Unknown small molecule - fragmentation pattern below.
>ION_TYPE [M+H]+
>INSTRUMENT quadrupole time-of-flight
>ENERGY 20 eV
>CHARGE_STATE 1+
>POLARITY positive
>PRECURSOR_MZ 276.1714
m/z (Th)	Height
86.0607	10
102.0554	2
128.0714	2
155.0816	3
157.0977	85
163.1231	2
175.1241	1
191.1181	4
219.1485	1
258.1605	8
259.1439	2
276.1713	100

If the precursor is [M+H]+, then M = 276.1714 - 1.0073 = 275.1641 Da.
Got 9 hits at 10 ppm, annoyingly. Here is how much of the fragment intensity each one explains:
C8H21N9S +0.2 ppm, 70%
C12H22FN3O3 -1.4 ppm, 76%
C15H21N3O2 +2.7 ppm, 88%
C12H25N3O2S -9.5 ppm, 75%
C15H21N3O2 is favoured by the fragmentation data (+2.7 ppm; RDBE 7).
Observed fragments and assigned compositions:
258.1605 C15H20N3O+, loss of water (H2O)
191.1181 C11H15N2O+, loss of C4H7NO
157.0977 C7H13N2O2+, loss of C8H9N
155.0816 C7H11N2O2+, loss of C8H11N
86.0607 C4H8NO+, loss of C11H14N2O
Structure: N1CCOC(C(=O)N2CCNCC2c2ccccc2)C1 (C15H21N3O2).
